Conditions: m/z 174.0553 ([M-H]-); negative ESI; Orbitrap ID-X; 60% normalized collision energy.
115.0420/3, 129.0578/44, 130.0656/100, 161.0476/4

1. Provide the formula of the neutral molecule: C10H9NO2
2. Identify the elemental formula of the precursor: C10H8NO2-
3. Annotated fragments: 161.0476 C9H7NO2-, 130.0656 C9H8N-, 129.0578 C9H7N-, 115.0420 C8H5N-
4. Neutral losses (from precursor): CO2 (carbon dioxide) to 130.0656
5. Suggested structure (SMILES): Cc1[nH]c2ccccc2c1C(=O)O
